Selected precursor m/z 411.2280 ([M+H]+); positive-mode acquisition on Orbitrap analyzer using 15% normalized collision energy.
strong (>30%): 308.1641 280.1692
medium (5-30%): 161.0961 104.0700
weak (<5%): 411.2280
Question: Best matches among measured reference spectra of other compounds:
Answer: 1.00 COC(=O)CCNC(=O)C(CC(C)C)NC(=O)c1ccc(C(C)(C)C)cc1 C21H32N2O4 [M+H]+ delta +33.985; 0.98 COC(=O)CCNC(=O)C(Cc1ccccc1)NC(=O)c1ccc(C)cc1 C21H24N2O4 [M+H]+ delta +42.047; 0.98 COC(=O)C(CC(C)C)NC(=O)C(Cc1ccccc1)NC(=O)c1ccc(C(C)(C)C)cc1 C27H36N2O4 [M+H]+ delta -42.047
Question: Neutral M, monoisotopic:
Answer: 410.2206
Question: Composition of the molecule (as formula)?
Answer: C24H30N2O4
Question: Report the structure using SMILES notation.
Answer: COC(=O)CCNC(=O)C(Cc1ccccc1)NC(=O)c1ccc(C(C)(C)C)cc1
